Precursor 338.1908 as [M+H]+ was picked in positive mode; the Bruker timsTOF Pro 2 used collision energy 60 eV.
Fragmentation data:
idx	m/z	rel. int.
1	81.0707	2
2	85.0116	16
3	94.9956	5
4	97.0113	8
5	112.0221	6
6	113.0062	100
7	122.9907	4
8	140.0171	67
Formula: C17H27N3O2S
Substructures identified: amide; tertiary amine; morpholine; thiophene
Canonical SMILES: CN(C)CC1COC2(CCCC2)CN1Cc1cc(C(N)=O)cs1
